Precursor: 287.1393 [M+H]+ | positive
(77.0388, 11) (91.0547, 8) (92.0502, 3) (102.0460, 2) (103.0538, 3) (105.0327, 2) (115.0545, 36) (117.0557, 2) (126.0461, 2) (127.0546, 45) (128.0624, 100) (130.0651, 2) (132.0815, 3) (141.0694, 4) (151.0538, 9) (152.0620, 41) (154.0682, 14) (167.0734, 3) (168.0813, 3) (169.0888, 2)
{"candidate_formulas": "C16H18N2O3 (+1.0 ppm), C11H21F3N2OS (-2.3 ppm), C10H19N6O2P (+4.6 ppm), C9H15FN8O2 (+6.4 ppm), C11H24FO5P (-8.8 ppm); 31 CHNOPSFCl formulas within 10 ppm", "formula": "C16H18N2O3", "rdbe": "9", "smiles": "CCOC(=O)C1=C(C)NC(=O)NC1C=Cc1ccccc1", "instrument": "Bruker timsTOF Pro 2", "collision_energy": "60 eV", "ccs": "176.5"}
